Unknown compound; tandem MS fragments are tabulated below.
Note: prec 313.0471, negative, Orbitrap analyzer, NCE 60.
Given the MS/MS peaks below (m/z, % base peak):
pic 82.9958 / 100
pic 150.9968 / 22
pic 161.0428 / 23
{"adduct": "[M-H]-", "neutral_mass": "314.0548", "formula": "C16H14N2OS2", "rdbe": "11", "groups": "amide; benzene ring; thiophene; thiazole", "smiles": "Cc1ccc(C)c(-c2csc(NC(=O)c3cccs3)n2)c1", "name": "N-[4-(2,5-dimethylphenyl)-1,3-thiazol-2-yl]thiophene-2-carboxamide"}
